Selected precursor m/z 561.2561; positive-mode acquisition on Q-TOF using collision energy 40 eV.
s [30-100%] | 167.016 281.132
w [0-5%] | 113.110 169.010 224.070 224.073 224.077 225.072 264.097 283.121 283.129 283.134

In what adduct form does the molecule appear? [2M+H]+
Exact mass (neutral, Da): 280.1245
So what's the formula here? C14H20N2O2S
SMILES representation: CC1CN(C(=O)c2cc3c(s2)CCOC3)CC(C)N1
Which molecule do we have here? 3,5-dimethyl-1-{4H,6H,7H-thieno[3,2-c]pyran-2-carbonyl}piperazine
